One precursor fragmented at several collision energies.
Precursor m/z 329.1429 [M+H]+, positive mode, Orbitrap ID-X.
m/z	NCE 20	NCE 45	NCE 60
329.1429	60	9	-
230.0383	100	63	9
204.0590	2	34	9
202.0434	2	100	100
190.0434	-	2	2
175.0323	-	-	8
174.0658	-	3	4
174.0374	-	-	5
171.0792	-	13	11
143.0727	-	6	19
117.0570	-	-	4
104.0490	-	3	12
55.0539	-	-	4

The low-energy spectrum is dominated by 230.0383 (C11H8N3OS+), the high-energy spectrum by 202.0434 (C10H8N3S+).
{"fragments": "230.0383 C11H8N3OS+; 204.0590 C10H10N3S+; 202.0434 C10H8N3S+", "formula": "C17H20N4OS", "smiles": "c1(SCC(=O)NC2CCCCC2)ccc(-c2ccncc2)nn1"}
